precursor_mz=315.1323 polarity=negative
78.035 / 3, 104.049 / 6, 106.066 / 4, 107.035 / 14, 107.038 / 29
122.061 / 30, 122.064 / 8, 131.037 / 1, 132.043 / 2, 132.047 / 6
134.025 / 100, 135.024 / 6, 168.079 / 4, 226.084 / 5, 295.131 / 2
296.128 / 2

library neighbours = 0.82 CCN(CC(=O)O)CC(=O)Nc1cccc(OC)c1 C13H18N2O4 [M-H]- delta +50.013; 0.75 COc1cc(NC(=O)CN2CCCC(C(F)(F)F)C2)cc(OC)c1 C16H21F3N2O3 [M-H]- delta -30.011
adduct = [M-H]-
candidate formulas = C15H19F3N2O2 (-0.9 ppm), C10H17FN8O3 (-3.8 ppm), C21H17FN2 (+6.3 ppm), C13H27ClFO3P (+8.0 ppm); 41 CHNOPSFCl formulas within 10 ppm
formula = C15H19F3N2O2
precursor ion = C15H18F3N2O2-
smiles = COc1cccc(NC(=O)CN2CCCC(C(F)(F)F)C2)c1
instrument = Bruker timsTOF Pro 2
collision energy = 40 eV
ccs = 173.8
